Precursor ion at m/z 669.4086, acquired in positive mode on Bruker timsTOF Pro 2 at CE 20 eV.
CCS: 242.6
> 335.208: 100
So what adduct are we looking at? [2M+H]+. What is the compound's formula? C17H26N4O3. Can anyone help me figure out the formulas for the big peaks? 335.208 C17H27N4O3+.
